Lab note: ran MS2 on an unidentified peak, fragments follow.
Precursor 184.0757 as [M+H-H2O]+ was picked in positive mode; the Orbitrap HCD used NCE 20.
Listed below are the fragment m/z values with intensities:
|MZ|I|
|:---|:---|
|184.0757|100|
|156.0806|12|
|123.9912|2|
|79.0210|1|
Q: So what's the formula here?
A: C12H11NO2
Q: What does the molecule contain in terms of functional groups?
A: carboxylic acid, benzene ring, pyridine
Q: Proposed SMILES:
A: O=C(O)CCc1ccc2ccccc2n1
Q: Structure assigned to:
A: 2-quinolinepropanoic acid
